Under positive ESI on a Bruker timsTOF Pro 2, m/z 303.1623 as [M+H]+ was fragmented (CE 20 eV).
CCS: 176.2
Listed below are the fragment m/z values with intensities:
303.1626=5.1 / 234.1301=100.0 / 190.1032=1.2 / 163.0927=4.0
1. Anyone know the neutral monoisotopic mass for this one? 302.1543
2. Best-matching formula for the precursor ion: C16H20FN4O+
3. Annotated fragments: 234.1301 C14H17FNO+; 163.0927 C11H12F+
4. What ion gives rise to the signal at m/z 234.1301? C14H17FNO+
5. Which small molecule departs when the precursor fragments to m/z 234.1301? C2H3N3
6. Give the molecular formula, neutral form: C16H19FN4O
7. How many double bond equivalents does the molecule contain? 9
8. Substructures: amide; benzene ring; aryl fluoride
9. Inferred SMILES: C(CC(=O)N1C(C)Cc2cc(F)ccc2C1C)n1ccnn1
